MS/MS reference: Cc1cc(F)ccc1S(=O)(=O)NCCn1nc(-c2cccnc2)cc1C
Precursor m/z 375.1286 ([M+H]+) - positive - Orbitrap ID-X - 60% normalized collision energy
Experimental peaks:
> 30 %: [109.045 [C7H6F+]; 172.087 [C10H10N3+]]
5–30 %: [125.039; 137.051; 159.079 [C9H9N3+]; 160.087 [C9H10N3+]; 173.007 [C7H6FO2S+]; 173.094 [C10H11N3+]]
≤ 5 %: [117.057; 127.055; 130.065]
